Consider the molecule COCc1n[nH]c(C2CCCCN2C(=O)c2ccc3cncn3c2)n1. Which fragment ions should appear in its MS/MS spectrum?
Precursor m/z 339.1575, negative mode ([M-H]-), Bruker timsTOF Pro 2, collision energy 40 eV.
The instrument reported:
mass: 117.0455 133.0418 146.0701 160.0516 178.0994 221.1037 258.1133 259.1209
abundance: 0.754 0.105 0.079 0.121 1.000 0.342 0.075 0.322
label: [C7H5N2-] [C7H5N2O-] - [C8H6N3O-] [C9H12N3O-] [C10H13N4O2-] - -
